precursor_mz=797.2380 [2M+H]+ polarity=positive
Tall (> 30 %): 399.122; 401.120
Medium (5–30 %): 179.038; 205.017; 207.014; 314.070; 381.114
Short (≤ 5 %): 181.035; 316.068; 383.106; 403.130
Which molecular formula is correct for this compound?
C20H19ClN4O3
Major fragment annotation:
314.070 C16H13ClN3O2+
Annotation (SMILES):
CCNC(=O)COc1cccc(NC(=O)c2cnn(-c3cccc(Cl)c3)c2)c1
Name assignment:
1-(3-chlorophenyl)-N-{3-[(ethylcarbamoyl)methoxy]phenyl}-1H-pyrazole-4-carboxamide
Instrument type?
Bruker timsTOF Pro 2
Which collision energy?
stepped 20/40/60 eV
Collision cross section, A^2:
279.0
